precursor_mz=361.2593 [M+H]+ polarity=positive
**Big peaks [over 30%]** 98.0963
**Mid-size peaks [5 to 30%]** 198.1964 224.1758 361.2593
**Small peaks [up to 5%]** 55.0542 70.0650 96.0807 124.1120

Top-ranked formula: C20H32N4O2
Write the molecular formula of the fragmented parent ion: C20H33N4O2+
What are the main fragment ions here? 224.1758 C12H22N3O+; 198.1964 C11H24N3+; 98.0963 C6H12N+; 70.0650 C4H8N+
Substructures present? methoxy; tertiary amine; urea; benzene ring; piperidine
Translate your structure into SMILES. COCc1cccc(NC(=O)NC2CCN(C3CCN(C)CC3)CC2)c1
Instrument: Orbitrap ID-X
CE: NCE 30%
